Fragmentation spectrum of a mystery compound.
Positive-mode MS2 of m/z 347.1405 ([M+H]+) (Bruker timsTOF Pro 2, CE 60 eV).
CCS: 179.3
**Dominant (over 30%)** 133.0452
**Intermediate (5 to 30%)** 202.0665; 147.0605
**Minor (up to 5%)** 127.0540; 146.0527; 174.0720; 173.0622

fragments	202.0665 C12H9FNO+
formula	C18H19FN2O4
rdbe	10
groups	carboxylic acid; amide; benzene ring; morpholine; aryl fluoride
smiles	Cn1c(C(=O)N2CCOC(C)(C(=O)O)C2)ccc1-c1ccc(F)cc1
